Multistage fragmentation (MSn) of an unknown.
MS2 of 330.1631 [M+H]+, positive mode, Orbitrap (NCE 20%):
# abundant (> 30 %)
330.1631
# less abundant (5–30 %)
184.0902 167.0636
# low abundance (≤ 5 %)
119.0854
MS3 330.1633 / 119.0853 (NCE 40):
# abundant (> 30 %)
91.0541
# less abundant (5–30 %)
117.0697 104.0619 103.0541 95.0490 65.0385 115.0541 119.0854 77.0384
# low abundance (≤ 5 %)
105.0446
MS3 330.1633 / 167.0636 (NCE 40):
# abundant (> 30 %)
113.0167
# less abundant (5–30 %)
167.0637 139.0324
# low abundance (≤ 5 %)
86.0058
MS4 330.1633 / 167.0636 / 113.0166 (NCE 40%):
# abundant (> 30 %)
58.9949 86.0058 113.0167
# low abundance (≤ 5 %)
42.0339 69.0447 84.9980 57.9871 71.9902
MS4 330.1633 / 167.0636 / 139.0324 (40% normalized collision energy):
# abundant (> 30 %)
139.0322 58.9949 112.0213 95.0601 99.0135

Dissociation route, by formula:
C18H24N3OS+, minus C9H13N3OS gives C9H11+
C18H24N3OS+, minus C10H13NO gives C8H11N2S+, minus C4H6 gives C4H5N2S+
C18H24N3OS+, minus C10H13NO gives C8H11N2S+, minus C2H4 gives C6H7N2S+
FORMULA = C18H23N3OS
SMILES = Cc1ccccc1CCC(=O)NC1CCN(c2nccs2)CC1
